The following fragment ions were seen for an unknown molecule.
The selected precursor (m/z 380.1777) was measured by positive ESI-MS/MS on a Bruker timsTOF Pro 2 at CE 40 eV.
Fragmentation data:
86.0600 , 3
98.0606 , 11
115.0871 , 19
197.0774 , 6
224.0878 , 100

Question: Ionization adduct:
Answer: [M+H]+
Question: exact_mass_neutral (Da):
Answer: 379.1696
Question: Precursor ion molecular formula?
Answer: C22H23FN3O2+
Question: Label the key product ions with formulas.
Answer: 224.0878 C15H11FN+, 115.0871 C5H11N2O+, 98.0606 C5H8NO+, 86.0600 C4H8NO+
Question: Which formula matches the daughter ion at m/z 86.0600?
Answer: C4H8NO+
Question: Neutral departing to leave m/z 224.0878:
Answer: C7H12N2O2
Question: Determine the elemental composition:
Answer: C22H22FN3O2
Question: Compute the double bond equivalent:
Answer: 13
Question: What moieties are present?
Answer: amide, benzene ring, indole, pyrrolidine, aryl fluoride
Question: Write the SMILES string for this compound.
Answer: C1(C(N)=O)CCN(C(=O)CCc2c(-c3ccc(F)cc3)[nH]c3ccccc23)C1
